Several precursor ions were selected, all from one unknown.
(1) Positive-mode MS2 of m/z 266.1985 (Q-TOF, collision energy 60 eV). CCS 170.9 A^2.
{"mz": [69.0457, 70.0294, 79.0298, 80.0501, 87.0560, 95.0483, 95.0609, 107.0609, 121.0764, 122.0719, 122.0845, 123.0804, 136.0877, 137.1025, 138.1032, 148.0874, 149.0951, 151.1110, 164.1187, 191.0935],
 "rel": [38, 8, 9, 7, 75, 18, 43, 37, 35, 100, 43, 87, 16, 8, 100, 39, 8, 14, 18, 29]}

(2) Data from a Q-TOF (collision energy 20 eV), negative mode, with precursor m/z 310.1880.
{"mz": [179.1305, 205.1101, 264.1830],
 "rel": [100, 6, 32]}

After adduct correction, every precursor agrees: 265.1912 from 266.1985 as [M+H]+, 265.1898 from 310.1880 as [M+HCOO]-.
Formula: C13H23N5O
Fragments: from the [M+H]+ precursor, 138.1032 C7H12N3+, 122.0845 C7H10N2+, 122.0719 C6H8N3+, 95.0609 C5H7N2+, 87.0560 C3H7N2O+
Smiles: CC(C)NC(=O)NCCNc1ccnc(C(C)C)n1
